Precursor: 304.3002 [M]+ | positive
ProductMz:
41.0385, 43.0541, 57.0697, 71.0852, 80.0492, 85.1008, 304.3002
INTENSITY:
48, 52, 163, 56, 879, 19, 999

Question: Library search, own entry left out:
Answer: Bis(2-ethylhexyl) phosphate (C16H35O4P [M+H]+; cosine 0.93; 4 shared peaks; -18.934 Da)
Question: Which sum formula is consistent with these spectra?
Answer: C21H38N+
Question: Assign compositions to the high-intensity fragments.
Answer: 80.0492 C5H6N+, 71.0852 C5H11+, 57.0697 C4H9+
Question: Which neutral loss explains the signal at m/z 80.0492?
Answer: C16H32
Question: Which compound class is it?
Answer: Pyridines and derivatives / Pyridinium derivatives
Question: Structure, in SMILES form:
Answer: c1cccc[n+]1CCCCCCCCCCCCCCCC
Question: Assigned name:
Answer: Cetylpyridinium
Question: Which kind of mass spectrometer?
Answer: Orbitrap ID-X
Question: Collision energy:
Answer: stepped or merged NCE 20/45/60
